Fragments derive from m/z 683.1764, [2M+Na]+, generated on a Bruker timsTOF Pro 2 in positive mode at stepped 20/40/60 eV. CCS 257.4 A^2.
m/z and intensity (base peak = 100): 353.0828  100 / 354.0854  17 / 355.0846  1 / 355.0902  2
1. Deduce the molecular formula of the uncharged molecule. C16H12F2N4O2
